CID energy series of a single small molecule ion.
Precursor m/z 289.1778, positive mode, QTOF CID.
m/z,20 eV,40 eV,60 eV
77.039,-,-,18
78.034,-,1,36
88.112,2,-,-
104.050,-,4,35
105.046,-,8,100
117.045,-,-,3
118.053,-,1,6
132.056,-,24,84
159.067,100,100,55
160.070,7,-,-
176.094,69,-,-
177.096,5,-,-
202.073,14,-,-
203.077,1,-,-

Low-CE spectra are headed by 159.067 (C8H7N4+); high-CE spectra are headed by 105.046 (C6H5N2+).
Q: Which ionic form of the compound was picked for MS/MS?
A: [M+H]+
Q: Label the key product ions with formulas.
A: 202.073 C9H8N5O+, 176.094 C8H10N5+, 159.067 C8H7N4+, 132.056 C7H6N3+, 105.046 C6H5N2+, 78.034 C5H4N+, 77.039 C6H5+
Q: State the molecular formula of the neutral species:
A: C14H20N6O
Q: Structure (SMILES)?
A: CC(C)C(C)NC(=O)NCc1cccnc1-n1cncn1
